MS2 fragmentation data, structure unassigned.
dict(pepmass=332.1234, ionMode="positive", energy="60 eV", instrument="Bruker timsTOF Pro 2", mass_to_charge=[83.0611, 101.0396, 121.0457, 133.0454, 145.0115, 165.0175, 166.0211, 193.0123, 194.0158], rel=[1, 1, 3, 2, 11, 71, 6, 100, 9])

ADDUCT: [M+H]+
FORMULA: C17H18FN3OS
SMILES: Cc1c(C(=O)NCCCn2ccnc2C)sc2cccc(F)c12
